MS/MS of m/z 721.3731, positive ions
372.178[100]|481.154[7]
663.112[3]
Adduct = [2M+Na]+
Neutral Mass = 349.1903
Formula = C20H23N5O
Fragments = 372.178 C20H23N5NaO+
Instrument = Bruker timsTOF Pro 2
Collision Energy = stepped 20/40/60 eV
